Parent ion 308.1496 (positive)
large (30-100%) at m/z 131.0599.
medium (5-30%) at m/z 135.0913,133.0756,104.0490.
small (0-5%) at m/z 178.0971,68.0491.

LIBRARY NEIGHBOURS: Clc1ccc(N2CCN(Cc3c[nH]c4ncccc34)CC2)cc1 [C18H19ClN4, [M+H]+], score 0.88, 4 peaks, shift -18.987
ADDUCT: [M+H]+
NEUTRAL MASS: 307.1433
FORMULA: C17H17N5O
SMILES: Cc1cc(C(=O)NCc2nc3ccccc3[nH]2)nc(C2CC2)n1
INSTRUMENT: Orbitrap ID-X
COLLISION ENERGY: NCE 60
